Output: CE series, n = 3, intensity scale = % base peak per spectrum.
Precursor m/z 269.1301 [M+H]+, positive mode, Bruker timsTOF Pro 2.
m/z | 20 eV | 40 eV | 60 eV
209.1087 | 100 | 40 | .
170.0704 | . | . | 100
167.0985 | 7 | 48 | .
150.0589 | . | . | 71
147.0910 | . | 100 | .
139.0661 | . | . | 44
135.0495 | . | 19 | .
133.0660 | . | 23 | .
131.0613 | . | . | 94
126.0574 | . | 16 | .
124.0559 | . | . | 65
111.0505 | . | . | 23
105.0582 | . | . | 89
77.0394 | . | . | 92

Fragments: 209.1087 C11H14FN2O+, 167.0985 C9H12FN2+, 150.0589 C8H7FN2+, 147.0910 C9H11N2+, 139.0661 C7H8FN2+, 135.0495 C8H6FN+, 124.0559 C7H7FN+
Formula: C13H17FN2O3
Smiles: CCC(Nc1ccc(F)c(NC(C)=O)c1)C(=O)OC
